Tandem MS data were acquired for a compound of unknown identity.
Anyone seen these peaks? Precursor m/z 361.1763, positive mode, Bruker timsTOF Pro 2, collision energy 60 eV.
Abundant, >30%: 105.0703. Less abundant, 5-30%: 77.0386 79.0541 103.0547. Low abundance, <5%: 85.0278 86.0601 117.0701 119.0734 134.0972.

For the [M+H]+ case the neutral comes to 361.1763 - 1.0073 = 360.1690 Da.
Of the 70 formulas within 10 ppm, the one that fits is C19H24N2O5 (+1.4 ppm, RDBE 9).
Fragment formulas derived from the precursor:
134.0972 C9H12N+, loss of C10H13NO5
105.0703 C8H9+, loss of C11H16N2O5
103.0547 C8H7+, loss of C11H18N2O5
79.0541 C6H7+, loss of C13H18N2O5
77.0386 C6H5+, loss of C13H20N2O5; phenyl
Candidate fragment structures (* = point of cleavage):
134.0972 *CN(*)CCc1ccccc1
105.0703 *CCc1ccccc1
103.0547 *CCc1ccccc1
79.0541 *c1ccccc1
Answer: 2-{4-[5-oxo-1-(2-phenylethyl)pyrrolidine-3-carbonyl]morpholin-2-yl}acetic acid; C19H24N2O5; O=C(O)CC1CN(C(=O)C2CC(=O)N(CCc3ccccc3)C2)CCO1
